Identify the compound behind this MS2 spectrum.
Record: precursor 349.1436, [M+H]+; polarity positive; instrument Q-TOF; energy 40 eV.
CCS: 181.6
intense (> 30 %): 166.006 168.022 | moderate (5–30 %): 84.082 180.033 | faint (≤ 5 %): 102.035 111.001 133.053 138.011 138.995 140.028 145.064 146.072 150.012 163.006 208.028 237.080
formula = C17H21ClN4O2
smiles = CC(C)c1nc(CNc2ccc(Cl)cc2C(=O)N2CCCC2)no1
